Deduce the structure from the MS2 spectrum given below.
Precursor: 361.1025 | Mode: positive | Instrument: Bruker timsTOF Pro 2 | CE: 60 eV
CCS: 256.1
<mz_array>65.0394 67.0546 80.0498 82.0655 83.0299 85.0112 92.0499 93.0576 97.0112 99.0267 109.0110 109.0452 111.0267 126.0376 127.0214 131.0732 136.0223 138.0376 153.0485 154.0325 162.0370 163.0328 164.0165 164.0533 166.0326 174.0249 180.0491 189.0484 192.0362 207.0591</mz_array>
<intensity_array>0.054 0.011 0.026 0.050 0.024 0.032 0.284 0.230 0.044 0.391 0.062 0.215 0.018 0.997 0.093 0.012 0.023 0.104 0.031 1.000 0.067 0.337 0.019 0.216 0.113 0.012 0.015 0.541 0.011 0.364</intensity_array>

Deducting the [M+H]+ adduct from the precursor gives 361.1025 - 1.0073 = 360.0952 Da.
Elemental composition C18H17FN2O3S (+2.3 ppm, RDBE 11), picked from 124 formulas within 10 ppm.
Subformula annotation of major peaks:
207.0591 C10H11N2OS+, loss of C8H7FO2
189.0484 C10H9N2S+, loss of C8H9FO3
163.0328 C8H7N2S+, loss of C10H11FO3
153.0485 C7H9N2S+, loss of C11H9FO3
109.0452 C7H6F+, loss of C11H12N2O3S; fluorobenzyl
Cleavage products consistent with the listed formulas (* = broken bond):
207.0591 *C(C)c1nc2sc(C)c(C)c2c(=O)[nH]1
109.0452 *Cc1ccc(F)cc1
Correct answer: Cc1sc2nc(C(C)OC(=O)Cc3ccc(F)cc3)[nH]c(=O)c2c1C with formula C18H17FN2O3S
